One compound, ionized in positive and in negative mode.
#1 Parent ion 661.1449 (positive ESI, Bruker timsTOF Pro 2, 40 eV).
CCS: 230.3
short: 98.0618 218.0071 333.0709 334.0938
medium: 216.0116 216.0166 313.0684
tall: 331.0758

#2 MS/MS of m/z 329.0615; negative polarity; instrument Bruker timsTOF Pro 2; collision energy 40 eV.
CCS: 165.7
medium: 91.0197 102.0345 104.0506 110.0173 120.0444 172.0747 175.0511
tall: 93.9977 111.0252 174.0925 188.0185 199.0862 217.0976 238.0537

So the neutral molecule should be 330.0688 from 661.1449 as [2M+H]+, 330.0688 from 329.0615 as [M-H]-.
Formula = C13H15FN2O5S
Fragments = from the [2M+H]+ precursor, 331.0758 C13H16FN2O5S+; 98.0618 C5H8NO+
Name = 1-[4-fluoro-3-(methylsulfamoyl)benzoyl]pyrrolidine-3-carboxylic acid
Smiles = Fc1ccc(C(=O)N2CCC(C(=O)O)C2)cc1S(=O)(=O)NC
